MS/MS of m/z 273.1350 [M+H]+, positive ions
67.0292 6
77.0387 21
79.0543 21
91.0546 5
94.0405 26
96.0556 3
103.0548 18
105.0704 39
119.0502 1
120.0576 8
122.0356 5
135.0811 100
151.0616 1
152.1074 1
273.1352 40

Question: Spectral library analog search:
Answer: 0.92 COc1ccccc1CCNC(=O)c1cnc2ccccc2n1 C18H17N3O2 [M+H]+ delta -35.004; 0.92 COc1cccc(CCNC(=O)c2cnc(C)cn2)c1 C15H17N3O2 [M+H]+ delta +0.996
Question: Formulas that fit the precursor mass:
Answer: C14H16N4O2 (+1.5 ppm), C8H18F2N4O4 (-6.9 ppm), C7H21FN6S2 (+8.9 ppm); 20 CHNOPSFCl formulas within 10 ppm
Question: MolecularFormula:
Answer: C14H16N4O2
Question: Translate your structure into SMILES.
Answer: COc1ccccc1CCNC(=O)c1nccnc1N
Question: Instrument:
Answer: Bruker timsTOF Pro 2
Question: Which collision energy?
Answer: stepped 20/40/60 eV
Question: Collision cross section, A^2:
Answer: 166.5
